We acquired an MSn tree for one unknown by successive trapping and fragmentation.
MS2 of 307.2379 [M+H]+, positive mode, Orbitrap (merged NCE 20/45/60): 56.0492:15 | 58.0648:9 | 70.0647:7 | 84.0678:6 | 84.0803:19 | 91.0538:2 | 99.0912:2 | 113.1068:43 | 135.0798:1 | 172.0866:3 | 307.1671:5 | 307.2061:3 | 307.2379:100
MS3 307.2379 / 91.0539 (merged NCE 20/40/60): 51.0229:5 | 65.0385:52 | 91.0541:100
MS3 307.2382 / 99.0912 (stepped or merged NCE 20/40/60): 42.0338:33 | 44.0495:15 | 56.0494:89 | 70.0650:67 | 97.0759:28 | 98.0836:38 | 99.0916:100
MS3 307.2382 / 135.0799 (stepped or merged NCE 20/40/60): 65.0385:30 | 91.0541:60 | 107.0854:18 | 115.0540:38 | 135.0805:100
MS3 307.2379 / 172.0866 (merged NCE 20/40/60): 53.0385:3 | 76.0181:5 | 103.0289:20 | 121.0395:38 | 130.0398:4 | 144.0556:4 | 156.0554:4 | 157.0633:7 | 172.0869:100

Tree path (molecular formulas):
C18H31N2O2+, minus C11H24N2O2 gives C7H7+
C18H31N2O2+, minus C13H20O2 gives C5H11N2+
C18H31N2O2+, minus C9H20N2O gives C9H11O+
- Which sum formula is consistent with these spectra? C18H30N2O2
- Best-matching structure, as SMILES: Cc1ccc(C(C)C)c(OCCOCCN2CCNCC2)c1
